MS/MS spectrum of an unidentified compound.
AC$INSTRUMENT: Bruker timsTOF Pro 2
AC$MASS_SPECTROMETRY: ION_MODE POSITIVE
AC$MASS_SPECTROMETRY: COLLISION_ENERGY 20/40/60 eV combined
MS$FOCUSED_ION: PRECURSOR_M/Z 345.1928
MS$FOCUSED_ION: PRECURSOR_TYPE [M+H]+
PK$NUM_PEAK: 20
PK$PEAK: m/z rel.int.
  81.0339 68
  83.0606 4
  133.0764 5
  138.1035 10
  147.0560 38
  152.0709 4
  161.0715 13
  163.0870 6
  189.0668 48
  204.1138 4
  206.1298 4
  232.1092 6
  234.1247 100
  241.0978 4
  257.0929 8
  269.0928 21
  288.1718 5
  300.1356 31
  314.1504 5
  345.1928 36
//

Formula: C18H24N4O3
Groups: amide; lactam; furan; pyrazole
Smiles: C(c1ccco1)N(C)C(=O)C1CCC(=O)N(CC)C1c1ccnn1C
